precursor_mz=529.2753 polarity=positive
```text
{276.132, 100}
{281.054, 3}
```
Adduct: [2M+Na]+
Mass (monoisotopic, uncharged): 253.1426
Formula: C12H19N3O3
MS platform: Bruker timsTOF Pro 2
Energy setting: stepped 20/40/60 eV
Collision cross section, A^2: 220.3
